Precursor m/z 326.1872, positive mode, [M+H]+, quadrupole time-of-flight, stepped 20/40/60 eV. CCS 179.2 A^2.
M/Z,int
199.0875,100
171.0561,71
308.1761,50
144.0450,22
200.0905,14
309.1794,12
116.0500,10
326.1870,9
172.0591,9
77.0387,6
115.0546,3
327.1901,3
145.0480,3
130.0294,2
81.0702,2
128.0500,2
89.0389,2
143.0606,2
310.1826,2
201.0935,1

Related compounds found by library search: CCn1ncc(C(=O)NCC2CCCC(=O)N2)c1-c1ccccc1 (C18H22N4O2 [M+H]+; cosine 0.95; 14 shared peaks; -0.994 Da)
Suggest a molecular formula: C19H23N3O2
What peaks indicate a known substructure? 77.0387 = phenyl
Note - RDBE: 10
Write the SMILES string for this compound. CCn1ncc(C(=O)N2CCC(O)(C3CC3)C2)c1-c1ccccc1
